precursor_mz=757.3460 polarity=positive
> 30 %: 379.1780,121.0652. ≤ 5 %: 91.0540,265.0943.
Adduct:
[2M+H]+
Best-fit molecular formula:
C21H22N4O3
The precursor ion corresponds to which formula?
C42H45N8O6+
Which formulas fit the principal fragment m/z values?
379.1780 C21H23N4O3+, 121.0652 C8H9O+, 91.0540 C7H7+
Connectivity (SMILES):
c1(C(=O)N2CC(C)(C(N)=O)C2)ccc2c(c1)ncn2Cc1ccccc1OC
Instrument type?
Bruker timsTOF Pro 2
Which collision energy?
20/40/60 eV combined
CCS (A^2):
270.3
